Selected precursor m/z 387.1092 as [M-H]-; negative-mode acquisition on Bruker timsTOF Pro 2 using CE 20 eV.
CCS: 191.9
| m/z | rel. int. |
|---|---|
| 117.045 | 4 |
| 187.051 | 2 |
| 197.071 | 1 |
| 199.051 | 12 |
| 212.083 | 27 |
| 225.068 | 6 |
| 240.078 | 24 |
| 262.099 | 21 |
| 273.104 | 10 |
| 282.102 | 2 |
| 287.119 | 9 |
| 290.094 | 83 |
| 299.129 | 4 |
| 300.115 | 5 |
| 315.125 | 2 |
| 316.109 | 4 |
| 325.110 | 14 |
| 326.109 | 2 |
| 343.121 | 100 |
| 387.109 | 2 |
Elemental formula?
C21H16N4O4
Structural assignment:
C12(C(=O)O)CCC(=O)N1c1c(C)cccc1-c1nc(=O)c(-c3ccccc3)nn12
